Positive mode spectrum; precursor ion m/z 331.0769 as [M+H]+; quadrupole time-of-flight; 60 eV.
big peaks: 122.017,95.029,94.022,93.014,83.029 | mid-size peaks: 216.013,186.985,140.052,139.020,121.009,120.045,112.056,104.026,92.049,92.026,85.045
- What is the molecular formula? C13H15FN2O5S
- Substructures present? carboxylic acid, amide, sulfonamide, benzene ring, pyrrolidine, aryl fluoride
- Name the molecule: 1-[4-fluoro-3-(methylsulfamoyl)benzoyl]pyrrolidine-2-carboxylic acid
- Which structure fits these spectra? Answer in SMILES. CNS(=O)(=O)c1cc(C(=O)N2CCCC2C(=O)O)ccc1F
